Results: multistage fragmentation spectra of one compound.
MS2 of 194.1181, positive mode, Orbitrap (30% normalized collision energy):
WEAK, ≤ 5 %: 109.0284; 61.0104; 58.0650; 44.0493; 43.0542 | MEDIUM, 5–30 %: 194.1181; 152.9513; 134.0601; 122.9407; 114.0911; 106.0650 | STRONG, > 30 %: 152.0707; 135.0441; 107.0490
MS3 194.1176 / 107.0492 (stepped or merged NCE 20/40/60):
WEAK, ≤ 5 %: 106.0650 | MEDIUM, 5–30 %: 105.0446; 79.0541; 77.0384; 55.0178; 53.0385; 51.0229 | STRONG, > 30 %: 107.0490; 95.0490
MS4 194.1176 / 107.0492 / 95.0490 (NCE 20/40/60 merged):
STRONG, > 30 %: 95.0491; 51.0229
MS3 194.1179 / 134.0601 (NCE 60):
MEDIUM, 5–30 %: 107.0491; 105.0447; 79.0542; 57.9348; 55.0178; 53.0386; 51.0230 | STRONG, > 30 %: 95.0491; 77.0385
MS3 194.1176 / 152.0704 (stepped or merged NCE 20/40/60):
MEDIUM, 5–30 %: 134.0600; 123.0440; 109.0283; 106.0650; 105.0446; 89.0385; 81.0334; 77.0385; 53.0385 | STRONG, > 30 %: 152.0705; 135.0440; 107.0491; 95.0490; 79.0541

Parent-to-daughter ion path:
C11H16NO2+, minus C4H9NO gives C7H7O+, minus C gives C6H7O+
C11H16NO2+, minus C3H8O gives C8H8NO+
C11H16NO2+, minus C3H6 gives C8H10NO2+
Adduct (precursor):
[M+H-H2O]+
State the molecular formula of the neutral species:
C11H17NO3
What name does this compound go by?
Isoproterenol
Structure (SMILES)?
CC(C)NCC(O)c1ccc(O)c(O)c1
